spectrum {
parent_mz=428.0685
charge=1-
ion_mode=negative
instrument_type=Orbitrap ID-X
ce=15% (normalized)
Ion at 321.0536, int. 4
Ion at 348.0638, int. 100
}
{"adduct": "[M+Cl]-", "candidate_formulas": "C20H16ClN5O2 (-0.4 ppm), C26H16FNS (+0.9 ppm), C10H13F6N7O3 (+1.8 ppm), C16H22F2NO4PS (+4.0 ppm); 72 CHNOPSFCl formulas within 5 ppm", "formula": "C20H16ClN5O2", "class": "Benzonitriles", "smiles": "Cc1c(NC(c2nnc(-c3ccc(C#N)cc3)o2)C(C)O)ccc(C#N)c1Cl"}
